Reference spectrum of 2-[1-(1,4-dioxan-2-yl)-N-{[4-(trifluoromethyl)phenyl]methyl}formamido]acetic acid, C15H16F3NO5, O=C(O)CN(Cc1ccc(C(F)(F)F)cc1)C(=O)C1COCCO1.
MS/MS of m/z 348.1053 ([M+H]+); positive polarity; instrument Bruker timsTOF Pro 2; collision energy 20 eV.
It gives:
# > 30 %
159.0422 [C8H6F3+] / 234.0741 [C10H11F3NO2+]
# 5–30 %
87.0449 [C4H7O2+] / 172.0610 / 188.0689 [C9H9F3N+] / 348.1061 [C15H17F3NO5+]
# ≤ 5 %
144.0664 [C6H10NO3+] / 320.1114 [C14H17F3NO4+]
Collision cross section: 174.6
